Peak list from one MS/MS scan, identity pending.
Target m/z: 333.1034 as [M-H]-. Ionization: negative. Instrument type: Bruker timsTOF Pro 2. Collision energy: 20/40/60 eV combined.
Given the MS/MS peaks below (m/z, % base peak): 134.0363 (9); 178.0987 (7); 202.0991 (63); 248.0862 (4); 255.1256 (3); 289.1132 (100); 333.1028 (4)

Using [M-H]-, the arithmetic 333.1034 + 1.0073 gives 334.1107 Da for M.
Mass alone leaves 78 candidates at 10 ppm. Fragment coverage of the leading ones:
C10H21F2N2O6P +0.4 ppm, 100%
C12H19FN4O4S -1.3 ppm, 100%
C15H18N4O3S +2.1 ppm, 100%
C13H23N2O4PS -2.8 ppm, 100%
C14H20ClFN2O4 +3.3 ppm, 100%
Peak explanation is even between C15H18N4O3S and C10H21F2N2O6P. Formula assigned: C15H18N4O3S (+2.1 ppm, RDBE 9).
The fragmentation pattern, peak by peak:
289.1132 C14H17N4OS-, loss of carbon dioxide (CO2)
178.0987 C9H12N3O-, loss of C6H5NO2S
134.0363 C6H4N3O-, loss of C9H13NO2S
These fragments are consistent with 2-{2-[(1-cyclopentyl-1H-pyrazol-5-yl)formamido]ethyl}-1,3-thiazole-4-carboxylic acid, C15H18N4O3S (O=C(O)c1csc(CCNC(=O)c2ccnn2C2CCCC2)n1).
